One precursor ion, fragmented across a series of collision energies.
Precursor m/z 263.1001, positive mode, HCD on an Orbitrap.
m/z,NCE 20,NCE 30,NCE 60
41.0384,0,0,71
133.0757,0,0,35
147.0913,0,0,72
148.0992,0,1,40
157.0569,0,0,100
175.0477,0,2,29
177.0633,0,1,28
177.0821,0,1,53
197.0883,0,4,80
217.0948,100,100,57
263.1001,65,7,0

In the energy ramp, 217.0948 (C10H12F3N2+) starts as the base peak and 157.0569 (C7H7F2N2+) ends as it.
Question: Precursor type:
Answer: [M+H]+
Question: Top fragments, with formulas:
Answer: 217.0948 C10H12F3N2+, 197.0883 C10H11F2N2+, 177.0821 C10H10FN2+, 177.0633 C7H8F3N2+, 175.0477 C7H6F3N2+, 157.0569 C7H7F2N2+, 148.0992 C9H12N2+, 147.0913 C9H11N2+
Question: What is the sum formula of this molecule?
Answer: C11H13F3N2O2
Question: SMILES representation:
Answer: CCC(C(=O)O)n1nc(C(F)(F)F)c2c1CCC2
